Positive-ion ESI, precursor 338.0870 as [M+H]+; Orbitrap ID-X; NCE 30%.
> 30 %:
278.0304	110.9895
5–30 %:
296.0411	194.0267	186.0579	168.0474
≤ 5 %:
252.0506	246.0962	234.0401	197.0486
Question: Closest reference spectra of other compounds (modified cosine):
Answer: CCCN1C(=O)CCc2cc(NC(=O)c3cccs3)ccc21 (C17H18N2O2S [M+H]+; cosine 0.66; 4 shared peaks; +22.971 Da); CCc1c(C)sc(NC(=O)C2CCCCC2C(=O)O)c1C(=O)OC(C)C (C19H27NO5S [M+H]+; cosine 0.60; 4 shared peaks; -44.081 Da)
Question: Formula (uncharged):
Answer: C16H19NO3S2
Question: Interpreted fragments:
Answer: 296.0411 C13H14NO3S2+; 278.0304 C13H12NO2S2+; 194.0267 C9H8NO2S+; 168.0474 C8H10NOS+; 110.9895 C5H3OS+
Question: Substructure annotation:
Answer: ester, amide, thiophene
Question: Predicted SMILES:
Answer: CCc1c(C)sc(NC(=O)c2cccs2)c1C(=O)OC(C)C
